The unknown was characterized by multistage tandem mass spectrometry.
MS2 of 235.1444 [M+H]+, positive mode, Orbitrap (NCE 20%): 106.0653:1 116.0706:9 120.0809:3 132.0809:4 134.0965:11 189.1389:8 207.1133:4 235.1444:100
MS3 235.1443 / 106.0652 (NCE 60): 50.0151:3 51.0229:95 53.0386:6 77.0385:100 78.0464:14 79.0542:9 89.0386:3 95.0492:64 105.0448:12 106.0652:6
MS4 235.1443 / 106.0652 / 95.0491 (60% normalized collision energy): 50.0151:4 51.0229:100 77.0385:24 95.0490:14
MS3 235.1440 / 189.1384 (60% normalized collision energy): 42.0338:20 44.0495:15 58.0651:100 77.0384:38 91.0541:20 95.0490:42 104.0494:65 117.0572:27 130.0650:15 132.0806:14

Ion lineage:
C13H19N2O2+, minus C6H11NO2 gives C7H8N+
C13H19N2O2+, minus CH2O2 gives C12H17N2+
Q: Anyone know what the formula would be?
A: C13H18N2O2
Q: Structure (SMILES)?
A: O=C(O)CN1CCCN(c2ccccc2)CC1
